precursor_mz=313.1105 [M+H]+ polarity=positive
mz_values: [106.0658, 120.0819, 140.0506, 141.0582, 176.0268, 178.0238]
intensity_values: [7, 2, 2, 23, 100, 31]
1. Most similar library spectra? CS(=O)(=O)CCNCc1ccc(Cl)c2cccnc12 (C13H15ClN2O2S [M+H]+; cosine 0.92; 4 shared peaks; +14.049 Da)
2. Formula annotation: C18H17ClN2O
3. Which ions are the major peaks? 176.0268 C10H7ClN+; 141.0582 C10H7N+; 106.0658 C7H8N+
4. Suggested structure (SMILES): OCCc1ccc(NCc2cc(Cl)cc3cccnc23)cc1
5. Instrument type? Bruker timsTOF Pro 2
6. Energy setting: 40 eV
7. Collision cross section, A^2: 175.8
